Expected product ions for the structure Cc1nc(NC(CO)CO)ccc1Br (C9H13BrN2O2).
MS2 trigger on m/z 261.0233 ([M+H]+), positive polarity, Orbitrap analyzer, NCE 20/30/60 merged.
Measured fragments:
261.0234   1000 C9H14BrN2O2+, 243.0130   789 C9H12BrN2O+, 198.9866   489 C7H8BrN2+, 187.9703   268, 186.9865   170 C6H8BrN2+, 169.9598   158 C6H5BrN+, 145.0758   280 C9H9N2+, 142.9488   239
